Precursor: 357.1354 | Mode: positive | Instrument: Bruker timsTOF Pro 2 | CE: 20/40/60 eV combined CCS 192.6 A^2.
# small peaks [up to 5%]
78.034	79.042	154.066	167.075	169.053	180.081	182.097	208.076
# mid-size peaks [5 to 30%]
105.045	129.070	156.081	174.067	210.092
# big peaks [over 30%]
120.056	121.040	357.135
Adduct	[M+H]+
Formula	C21H16N4O2
Smiles	O=C1CC(c2nc(-c3cccnc3)no2)CN1c1cccc2ccccc12
